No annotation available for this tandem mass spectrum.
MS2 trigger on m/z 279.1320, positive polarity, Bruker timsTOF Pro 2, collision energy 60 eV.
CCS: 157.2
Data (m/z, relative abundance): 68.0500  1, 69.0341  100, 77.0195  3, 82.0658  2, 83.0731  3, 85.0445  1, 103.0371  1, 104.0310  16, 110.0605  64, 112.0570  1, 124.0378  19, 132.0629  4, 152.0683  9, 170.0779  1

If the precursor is [M+H]+, then M = 279.1320 - 1.0073 = 278.1247 Da.
How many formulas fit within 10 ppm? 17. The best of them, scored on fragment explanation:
C12H17F3N2O2 +1.8 ppm, 100%
C10H14N8O2 +2.7 ppm, 98%
C8H19N6O3P -3.2 ppm, 98%
While C12H17F3N2O2 and C10H14N8O2 explain an equal share of the peaks, the assignment goes to C12H17F3N2O2 (+1.8 ppm, RDBE 4).
Assigned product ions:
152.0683 C6H9F3N+, loss of C6H9NO2
132.0629 C6H8F2N+, loss of C6H10FNO2
124.0378 C4H5F3N+, loss of C8H13NO2
110.0605 C6H8NO+, loss of C6H10F3NO
69.0341 C4H5O+, loss of C8H13F3N2O
Proposed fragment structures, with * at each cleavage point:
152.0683 *N1CCCC(*)(C(F)(F)F)C1
110.0605 *Cc1nc(C)oc1C
Conclusion: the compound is Cc1nc(CN2CCCC(O)(C(F)(F)F)C2)c(C)o1, formula C12H17F3N2O2.
